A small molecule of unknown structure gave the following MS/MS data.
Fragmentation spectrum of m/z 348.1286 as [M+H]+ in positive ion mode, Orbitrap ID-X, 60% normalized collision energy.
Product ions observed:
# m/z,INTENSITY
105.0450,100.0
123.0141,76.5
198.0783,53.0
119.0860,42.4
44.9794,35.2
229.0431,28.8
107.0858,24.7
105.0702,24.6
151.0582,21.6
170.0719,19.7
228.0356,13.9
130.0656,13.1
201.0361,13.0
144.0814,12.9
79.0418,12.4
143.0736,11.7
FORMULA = C19H17N5S
SMILES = Cc1ccc(C)c(CSc2ccc3nnc(-c4cccnc4)n3n2)c1
